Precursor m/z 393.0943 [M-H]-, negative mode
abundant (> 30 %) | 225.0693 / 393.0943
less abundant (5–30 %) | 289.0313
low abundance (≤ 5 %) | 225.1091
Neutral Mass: 394.1021
Formula: C18H22N2O4S2
Fragments: 289.0313 C10H13N2O4S2-, 225.0693 C10H13N2O2S-
Smiles: Cc1ccc(N2CCCS2(=O)=O)cc1NS(=O)(=O)CCc1ccccc1
Instrument: Orbitrap ID-X
Collision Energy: NCE 20
